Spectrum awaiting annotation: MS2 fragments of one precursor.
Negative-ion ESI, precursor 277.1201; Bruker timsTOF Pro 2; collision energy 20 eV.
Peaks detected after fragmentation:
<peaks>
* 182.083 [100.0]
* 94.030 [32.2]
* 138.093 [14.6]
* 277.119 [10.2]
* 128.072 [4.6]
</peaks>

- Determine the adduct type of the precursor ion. [M-H]-
- Molecular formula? C14H18N2O4
- Structure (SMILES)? O=C(O)C1CCCN(C(=O)CCn2ccccc2=O)C1
- What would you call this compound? 1-[3-(2-oxo-1,2-dihydropyridin-1-yl)propanoyl]piperidine-3-carboxylic acid
